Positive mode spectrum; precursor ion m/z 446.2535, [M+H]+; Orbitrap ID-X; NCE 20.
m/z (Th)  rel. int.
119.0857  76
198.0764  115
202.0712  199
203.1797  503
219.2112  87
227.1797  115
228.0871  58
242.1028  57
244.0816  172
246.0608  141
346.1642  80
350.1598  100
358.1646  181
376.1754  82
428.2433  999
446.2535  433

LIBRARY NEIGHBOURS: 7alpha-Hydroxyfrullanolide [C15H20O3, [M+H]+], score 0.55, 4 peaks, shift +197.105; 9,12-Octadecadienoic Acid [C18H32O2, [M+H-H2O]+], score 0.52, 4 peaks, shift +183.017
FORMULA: C25H35NO6
NEUTRAL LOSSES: H2O (water) to 428.2433
SMILES: CC=C(C)C1C=CC2CC(C)CC(C)C2C1C(O)=C1C(=O)NC(CC(C)(O)C(=O)O)C1=O
